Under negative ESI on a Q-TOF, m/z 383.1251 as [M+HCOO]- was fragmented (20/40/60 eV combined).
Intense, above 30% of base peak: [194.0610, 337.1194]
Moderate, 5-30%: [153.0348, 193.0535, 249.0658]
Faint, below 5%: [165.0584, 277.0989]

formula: C19H18N2O4
fragments: 337.1194 C19H17N2O4-; 194.0610 C13H8NO-; 193.0535 C13H7NO-
rdbe: 12
groups: amide; benzene ring
smiles: O=C(NCC1COCCO1)c1ccc2noc(-c3ccccc3)c2c1
name: N-[(1,4-dioxan-2-yl)methyl]-3-phenyl-2,1-benzoxazole-5-carboxamide
